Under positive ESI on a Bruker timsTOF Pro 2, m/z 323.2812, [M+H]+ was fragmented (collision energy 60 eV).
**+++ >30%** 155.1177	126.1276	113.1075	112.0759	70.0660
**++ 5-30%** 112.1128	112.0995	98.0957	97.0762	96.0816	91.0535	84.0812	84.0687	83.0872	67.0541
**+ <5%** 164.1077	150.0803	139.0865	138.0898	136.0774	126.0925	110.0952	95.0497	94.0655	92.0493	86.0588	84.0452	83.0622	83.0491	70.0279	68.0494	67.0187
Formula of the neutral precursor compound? C18H34N4O
Which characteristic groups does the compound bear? amide; primary amine; tertiary amine; piperazine; pyrrolidine
Elucidated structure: CC1CCC(C)N1CCN1CCN(C(=O)CC2(N)CCC2)CC1
